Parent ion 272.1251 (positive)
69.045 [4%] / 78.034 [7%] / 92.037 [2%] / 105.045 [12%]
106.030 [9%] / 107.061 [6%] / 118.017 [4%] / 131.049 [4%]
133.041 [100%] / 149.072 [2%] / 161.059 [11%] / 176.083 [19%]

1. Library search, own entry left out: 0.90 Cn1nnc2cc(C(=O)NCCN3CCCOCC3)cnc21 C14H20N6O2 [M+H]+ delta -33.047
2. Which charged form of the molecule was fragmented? [M+H]+
3. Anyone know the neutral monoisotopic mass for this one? 271.1182
4. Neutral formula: C12H13N7O
5. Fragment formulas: 78.034 C5H4N+; 69.045 C3H5N2+
6. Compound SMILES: Cn1nnc2cc(C(=O)NCCn3ccnc3)cnc21
7. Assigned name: N-[2-(1H-imidazol-1-yl)ethyl]-3-methyl-3H-[1,2,3]triazolo[4,5-b]pyridine-6-carboxamide
8. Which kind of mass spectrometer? Bruker timsTOF Pro 2
9. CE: 40 eV
10. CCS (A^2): 168.3
